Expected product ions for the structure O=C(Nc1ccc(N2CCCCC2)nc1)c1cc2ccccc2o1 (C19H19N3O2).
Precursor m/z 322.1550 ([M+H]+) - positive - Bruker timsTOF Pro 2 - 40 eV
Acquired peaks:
{"peakList": [
  {"mz": 322.1552, "intensity": 100, "ion": "C19H20N3O2+"},
  {"mz": 266.0926, "intensity": 73, "ion": "C15H12N3O2+"},
  {"mz": 320.1397, "intensity": 66},
  {"mz": 292.1082, "intensity": 29, "ion": "C17H14N3O2+"},
  {"mz": 254.0925, "intensity": 29, "ion": "C14H12N3O2+"},
  {"mz": 145.0290, "intensity": 28, "ion": "C9H5O2+"},
  {"mz": 204.1136, "intensity": 19, "ion": "C11H14N3O+"},
  {"mz": 148.0509, "intensity": 17, "ion": "C7H6N3O+"}
]}
CCS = 184.8
